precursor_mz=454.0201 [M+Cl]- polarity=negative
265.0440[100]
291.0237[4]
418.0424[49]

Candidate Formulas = C19H15ClFN3O3S (+0.1 ppm), C25H7F2N3O2 (+0.2 ppm), C11H16ClF6N3O3S (+0.5 ppm), C18H13NO11 (+4.4 ppm), C16H15F2NO8S (+4.9 ppm); 136 CHNOPSFCl formulas within 5 ppm
Formula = C19H15ClFN3O3S
Rdbe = 13
Smiles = O=C(Nc1ccc(Cl)cc1)Nc1ccc(S(=O)(=O)Nc2ccc(F)cc2)cc1
Instrument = Orbitrap ID-X
Collision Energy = 20% (normalized)
